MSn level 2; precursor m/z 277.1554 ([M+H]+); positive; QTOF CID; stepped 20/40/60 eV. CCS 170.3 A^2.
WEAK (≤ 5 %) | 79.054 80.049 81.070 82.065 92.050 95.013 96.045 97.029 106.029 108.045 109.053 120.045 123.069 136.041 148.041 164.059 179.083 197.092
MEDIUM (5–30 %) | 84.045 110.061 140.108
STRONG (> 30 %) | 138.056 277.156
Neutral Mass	276.1474
Precursor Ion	C15H21N2O3+
Fragments	140.108 C8H14NO+; 138.056 C7H8NO2+; 110.061 C6H8NO+
Formula	C15H20N2O3
Rdbe	7
Groups	amide; pyridine; morpholine
Smiles	Cn1cc(C(=O)N2CCOC3CCCCC32)ccc1=O
Name	1-methyl-5-(octahydro-2H-1,4-benzoxazine-4-carbonyl)-1,2-dihydropyridin-2-one
